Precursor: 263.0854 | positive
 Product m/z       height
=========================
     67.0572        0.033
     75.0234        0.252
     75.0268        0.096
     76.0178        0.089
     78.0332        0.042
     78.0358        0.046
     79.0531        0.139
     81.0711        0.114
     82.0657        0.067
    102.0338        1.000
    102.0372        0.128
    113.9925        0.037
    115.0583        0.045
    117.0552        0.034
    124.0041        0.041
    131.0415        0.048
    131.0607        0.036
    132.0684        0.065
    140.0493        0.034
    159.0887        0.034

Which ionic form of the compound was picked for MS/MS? [M+H-CH3OH]+
Monoisotopic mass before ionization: 294.1038
Possible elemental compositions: C14H16ClFN4 (-1.4 ppm), C14H18N2O3S (+1.8 ppm), C9H18F4N2O2S (+6.2 ppm), C11H22N2O3S2 (-9.7 ppm); 38 CHNOPSFCl formulas within 10 ppm
What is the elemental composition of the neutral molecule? C14H18N2O3S
Precursor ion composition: C13H15N2O2S+
Fragmentation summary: 131.0415 C5H9NOS+; 102.0372 C4H8NS+; 102.0338 C7H4N+; 82.0657 C5H8N+; 81.0711 C6H9+; 79.0531 C6H7+; 78.0358 C2H8NS+; 75.0234 C6H3+
Best-matching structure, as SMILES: COC1CCCCC1NS(=O)(=O)c1ccccc1C#N
Structure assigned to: 2-cyano-N-(2-methoxycyclohexyl)benzene-1-sulfonamide
Instrument: Bruker timsTOF Pro 2
Collision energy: 60 eV
Collision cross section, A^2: 153.4
